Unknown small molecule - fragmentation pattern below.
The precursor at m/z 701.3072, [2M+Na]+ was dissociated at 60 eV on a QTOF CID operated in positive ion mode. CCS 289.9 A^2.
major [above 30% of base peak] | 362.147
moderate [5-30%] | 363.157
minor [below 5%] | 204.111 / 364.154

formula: C19H21N3O3
groups: amide; benzene ring; pyrazole
smiles: Cc1c(C2CC2)n[nH]c1NC(=O)C1CC1c1ccc2c(c1)OCCO2
